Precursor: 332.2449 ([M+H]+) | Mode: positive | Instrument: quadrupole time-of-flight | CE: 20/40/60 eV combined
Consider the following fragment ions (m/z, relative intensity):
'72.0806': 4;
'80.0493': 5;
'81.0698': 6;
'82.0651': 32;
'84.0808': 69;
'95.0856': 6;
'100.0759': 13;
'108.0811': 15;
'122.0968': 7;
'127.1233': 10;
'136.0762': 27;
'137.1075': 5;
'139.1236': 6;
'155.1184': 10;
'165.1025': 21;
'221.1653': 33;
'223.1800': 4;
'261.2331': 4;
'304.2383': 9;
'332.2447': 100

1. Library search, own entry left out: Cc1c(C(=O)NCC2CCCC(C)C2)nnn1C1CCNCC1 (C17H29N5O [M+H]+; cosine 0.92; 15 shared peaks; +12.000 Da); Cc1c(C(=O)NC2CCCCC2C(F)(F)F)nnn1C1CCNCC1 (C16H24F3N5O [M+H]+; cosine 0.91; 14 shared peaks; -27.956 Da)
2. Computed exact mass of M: 331.2372
3. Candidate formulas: C18H29N5O (+1.2 ppm), C16H34N3O2P (-3.7 ppm), C17H34ClN3O (-4.3 ppm), C17H33NO5 (+5.3 ppm); 9 CHNOPSFCl formulas within 10 ppm
4. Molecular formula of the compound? C18H29N5O
5. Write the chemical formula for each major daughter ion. 136.0762 C8H10NO+, 122.0968 C8H12N+, 108.0811 C7H10N+, 100.0759 C5H10NO+, 95.0856 C7H11+, 84.0808 C5H10N+, 82.0651 C5H8N+, 81.0698 C6H9+
6. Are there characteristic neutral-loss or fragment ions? 84.0808 = tetrahydropyridinium (piperidine type)
7. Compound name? N-(2-{bicyclo[2.2.1]heptan-2-yl}ethyl)-5-methyl-1-(piperidin-4-yl)-1H-1,2,3-triazole-4-carboxamide
8. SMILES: Cc1c(C(=O)NCCC2CC3CCC2C3)nnn1C1CCNCC1
